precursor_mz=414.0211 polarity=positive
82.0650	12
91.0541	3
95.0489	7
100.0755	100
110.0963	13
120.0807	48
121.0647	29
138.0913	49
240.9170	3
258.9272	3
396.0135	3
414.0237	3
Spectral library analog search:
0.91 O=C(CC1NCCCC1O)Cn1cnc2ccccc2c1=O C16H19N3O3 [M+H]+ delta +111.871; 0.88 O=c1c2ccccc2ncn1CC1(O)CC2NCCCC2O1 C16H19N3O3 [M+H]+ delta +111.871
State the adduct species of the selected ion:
[M+H]+
Provide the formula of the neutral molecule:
C16H17BrClN3O3
What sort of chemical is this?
Organoheterocyclic compounds > Diazanaphthalenes > Benzodiazines
Origin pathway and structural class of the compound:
Alkaloids / Anthranilic acid alkaloids
Deduced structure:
O=C(CC1NCCCC1O)Cn1cnc2cc(Br)c(Cl)cc2c1=O
So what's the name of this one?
Halofuginone
Instrument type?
Orbitrap ID-X
CE:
stepped or merged NCE 20/30/60
